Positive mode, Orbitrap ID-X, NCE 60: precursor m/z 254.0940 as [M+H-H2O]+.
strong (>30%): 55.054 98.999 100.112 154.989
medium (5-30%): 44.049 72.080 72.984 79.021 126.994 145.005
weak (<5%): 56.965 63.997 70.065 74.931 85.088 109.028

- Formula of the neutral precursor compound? C13H18ClNO3
- Assign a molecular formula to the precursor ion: C13H17ClNO2+
- Annotated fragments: 154.989 C7H4ClO2+; 100.112 C6H14N+; 98.999 C5H4Cl+
- What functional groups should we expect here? amide; phenol; alcohol; benzene ring; aryl chloride
- Best-matching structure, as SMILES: CCN(CC(C)(C)O)C(=O)c1cc(Cl)ccc1O
